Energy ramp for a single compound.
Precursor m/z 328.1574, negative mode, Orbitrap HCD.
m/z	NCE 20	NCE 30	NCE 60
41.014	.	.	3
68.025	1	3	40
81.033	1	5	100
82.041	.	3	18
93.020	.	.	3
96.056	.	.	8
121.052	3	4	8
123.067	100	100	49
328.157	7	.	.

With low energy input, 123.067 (C5H7N4-) is the prominent product ion; with high energy input, 81.033 (C3H3N3-) is.
Which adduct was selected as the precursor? [M-H]-
Main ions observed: 123.067 C5H7N4-; 82.041 C3H4N3-; 81.033 C3H3N3-; 68.025 C2H2N3-
Give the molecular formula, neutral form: C17H20FN5O
SMILES: O=C(NCC1(Cc2ccc(F)cc2)CC1)N1CCn2ncnc2C1
Common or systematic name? N-({1-[(4-fluorophenyl)methyl]cyclopropyl}methyl)-5H,6H,7H,8H-[1,2,4]triazolo[1,5-a]pyrazine-7-carboxamide
